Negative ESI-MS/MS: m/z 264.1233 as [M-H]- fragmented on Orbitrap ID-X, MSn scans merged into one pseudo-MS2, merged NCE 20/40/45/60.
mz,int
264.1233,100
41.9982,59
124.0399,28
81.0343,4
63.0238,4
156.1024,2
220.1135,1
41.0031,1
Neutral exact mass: 265.1314
Candidate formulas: C9H20ClN5O2 (+0.1 ppm), C15H20FNS (+2.0 ppm), C12H21F2NOS (-2.3 ppm), C14H19NO4 (-3.1 ppm); 6 CHNOPSFCl formulas within 5 ppm
Elemental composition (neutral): C14H19NO4
Major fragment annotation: 124.0399 C6H6NO2-, 81.0343 C5H5O-, 41.9982 CNO-
Number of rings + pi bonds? 6
Substructures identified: carboxylic acid, amide, furan
Suggested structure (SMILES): C1CCCC(NC(=O)c2ccoc2C)C(C(=O)O)C1
